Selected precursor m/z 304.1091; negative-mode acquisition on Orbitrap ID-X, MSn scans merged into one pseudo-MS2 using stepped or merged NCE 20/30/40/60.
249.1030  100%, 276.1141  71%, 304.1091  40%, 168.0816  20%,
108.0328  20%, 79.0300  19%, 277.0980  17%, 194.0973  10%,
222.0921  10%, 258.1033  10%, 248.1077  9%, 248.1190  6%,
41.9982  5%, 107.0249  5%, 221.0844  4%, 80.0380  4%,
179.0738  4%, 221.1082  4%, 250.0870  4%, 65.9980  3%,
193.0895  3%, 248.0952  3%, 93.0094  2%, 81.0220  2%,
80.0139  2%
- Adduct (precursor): [M-H]-
- MolecularFormula: C18H15N3O2
- Annotated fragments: 277.0980 C17H13N2O2-, 276.1141 C17H14N3O-, 258.1033 C17H12N3-, 248.1190 C16H14N3-, 168.0816 C12H10N-, 108.0328 C5H4N2O-, 79.0300 C4H3N2-, 41.9982 CNO-
- Report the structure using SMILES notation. O=C(NN=Cc1ccoc1)c1cc(C2CC2)nc2ccccc12
